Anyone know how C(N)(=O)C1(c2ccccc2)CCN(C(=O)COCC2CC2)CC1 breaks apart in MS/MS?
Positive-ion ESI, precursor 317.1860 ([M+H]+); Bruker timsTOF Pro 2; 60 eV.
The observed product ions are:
128.063 (999, C10H8+), 91.057 (246), 141.071 (229, C11H9+), 115.054 (219, C9H7+), 143.086 (199, C11H11+), 88.039 (117, C3H6NO2+), 127.053 (115, C10H7+), 131.085 (108, C10H11+)
